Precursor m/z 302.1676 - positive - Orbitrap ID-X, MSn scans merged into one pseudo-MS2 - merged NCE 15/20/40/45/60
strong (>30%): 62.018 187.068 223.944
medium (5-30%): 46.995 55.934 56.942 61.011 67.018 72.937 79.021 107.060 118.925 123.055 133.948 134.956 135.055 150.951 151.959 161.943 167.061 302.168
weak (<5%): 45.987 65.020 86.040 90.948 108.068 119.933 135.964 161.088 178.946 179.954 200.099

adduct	[M+H]+
candidate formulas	C14H21F2N3O2 (+0.5 ppm), C16H25ClFNO (-1.8 ppm), C19H24ClN (+2.0 ppm), C17H23N3S (-3.1 ppm), C17H20FN3O (+4.3 ppm); 10 CHNOPSFCl formulas within 5 ppm
formula	C14H21F2N3O2
rdbe	5
smiles	Cc1nn(CC(F)F)c(C)c1C(=O)N(C)C1CCCOC1
